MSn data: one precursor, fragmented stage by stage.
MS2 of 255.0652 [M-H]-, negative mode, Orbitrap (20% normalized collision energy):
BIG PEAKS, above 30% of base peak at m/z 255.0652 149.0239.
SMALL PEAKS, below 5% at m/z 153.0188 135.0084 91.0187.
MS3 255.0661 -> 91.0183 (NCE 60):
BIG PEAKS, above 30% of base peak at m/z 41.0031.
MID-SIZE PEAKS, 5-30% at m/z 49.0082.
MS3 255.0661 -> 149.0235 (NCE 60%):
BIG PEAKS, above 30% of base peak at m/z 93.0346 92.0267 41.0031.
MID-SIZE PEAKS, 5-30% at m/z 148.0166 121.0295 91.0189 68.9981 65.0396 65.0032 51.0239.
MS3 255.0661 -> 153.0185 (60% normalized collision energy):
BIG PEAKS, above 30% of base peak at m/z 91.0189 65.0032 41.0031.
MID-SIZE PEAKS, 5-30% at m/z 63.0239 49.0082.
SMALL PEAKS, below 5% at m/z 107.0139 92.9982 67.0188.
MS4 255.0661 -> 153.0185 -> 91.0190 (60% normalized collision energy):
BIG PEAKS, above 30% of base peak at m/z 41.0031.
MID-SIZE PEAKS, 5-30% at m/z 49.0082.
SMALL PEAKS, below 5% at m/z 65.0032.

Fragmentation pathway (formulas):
C15H11O4- -(C9H8O3)-> C6H3O-
C15H11O4- -(C7H6O)-> C8H5O3-
Neutral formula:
C15H12O4
Biosynthetic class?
Shikimates and Phenylpropanoids / Isoflavonoids / Isoflavanones
Any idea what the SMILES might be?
O=C1c2ccc(O)cc2OCC1c1ccc(O)cc1
Molecule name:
dihydrodaidzein
Producer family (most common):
Fabaceae
